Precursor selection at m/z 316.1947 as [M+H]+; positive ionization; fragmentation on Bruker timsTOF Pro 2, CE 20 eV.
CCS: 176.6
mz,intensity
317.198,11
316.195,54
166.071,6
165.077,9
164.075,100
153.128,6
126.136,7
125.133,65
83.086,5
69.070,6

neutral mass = 315.1868
formula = C16H29NO3S
fragments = 164.075 C6H14NO2S+; 153.128 C10H17O+; 125.133 C9H17+
smiles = CC1CC(C(=O)N2CCCC2CS(C)(=O)=O)CC(C)(C)C1
